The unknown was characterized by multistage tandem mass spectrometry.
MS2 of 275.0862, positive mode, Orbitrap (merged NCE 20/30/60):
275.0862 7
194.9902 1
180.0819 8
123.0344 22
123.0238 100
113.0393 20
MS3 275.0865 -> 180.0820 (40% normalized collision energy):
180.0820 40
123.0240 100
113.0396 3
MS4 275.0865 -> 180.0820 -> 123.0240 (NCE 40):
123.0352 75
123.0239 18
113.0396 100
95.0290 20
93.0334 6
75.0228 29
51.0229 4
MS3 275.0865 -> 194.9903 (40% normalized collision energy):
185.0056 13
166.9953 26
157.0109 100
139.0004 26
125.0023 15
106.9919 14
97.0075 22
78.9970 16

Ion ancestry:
C11H16FN2O3S+ -(CH5NO2S)-> C10H11FNO+ -(C3H7N)-> C7H4FO+
adduct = [M+H]+
formula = C11H15FN2O3S
smiles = CN(CCNS(C)(=O)=O)C(=O)c1ccc(F)cc1
